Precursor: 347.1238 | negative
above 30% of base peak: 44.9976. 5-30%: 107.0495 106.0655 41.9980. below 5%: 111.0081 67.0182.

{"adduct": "[M+HCOO]-", "formula": "C16H18N2O4", "smiles": "Cc1ccc(OCC(=O)NCCNC(=O)c2ccco2)cc1", "name": "N-(2-{[2-(4-methylphenoxy)acetyl]amino}ethyl)-2-furamide", "instrument": "Orbitrap ID-X", "collision_energy": "NCE 60"}
